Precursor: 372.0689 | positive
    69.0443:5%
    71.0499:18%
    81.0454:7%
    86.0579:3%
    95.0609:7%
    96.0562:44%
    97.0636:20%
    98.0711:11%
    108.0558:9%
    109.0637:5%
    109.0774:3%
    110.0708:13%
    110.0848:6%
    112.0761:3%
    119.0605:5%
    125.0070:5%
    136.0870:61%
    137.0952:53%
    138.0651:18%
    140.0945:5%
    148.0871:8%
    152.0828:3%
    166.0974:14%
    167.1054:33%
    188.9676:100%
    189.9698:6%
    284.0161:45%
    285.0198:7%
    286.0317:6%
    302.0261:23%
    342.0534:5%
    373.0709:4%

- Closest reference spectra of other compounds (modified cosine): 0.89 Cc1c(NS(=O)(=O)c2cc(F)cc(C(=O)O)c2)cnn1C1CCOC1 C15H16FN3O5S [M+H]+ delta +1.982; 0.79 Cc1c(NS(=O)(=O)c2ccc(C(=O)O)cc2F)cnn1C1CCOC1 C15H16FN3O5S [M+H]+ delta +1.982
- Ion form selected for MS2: [M+H]+
- Calc. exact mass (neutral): 371.0610
- Best-fit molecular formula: C14H17N3O5S2
- Give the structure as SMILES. O1CCC(n2ncc(NS(=O)(=O)c3cc(C(=O)O)sc3C)c2C)C1
- Instrument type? Bruker timsTOF Pro 2
- CE: 40 eV
- Collision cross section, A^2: 179.5
